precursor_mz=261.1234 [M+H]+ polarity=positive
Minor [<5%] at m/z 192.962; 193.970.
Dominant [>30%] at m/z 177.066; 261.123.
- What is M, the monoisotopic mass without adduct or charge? 260.1161
- Formula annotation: C14H16N2O3
- What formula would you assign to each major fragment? 177.066 C9H9N2O2+
- Give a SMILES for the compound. COc1ccc2c(=O)n(CC3(O)CCC3)cnc2c1
- Which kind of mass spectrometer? Orbitrap ID-X
- Energy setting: NCE 20
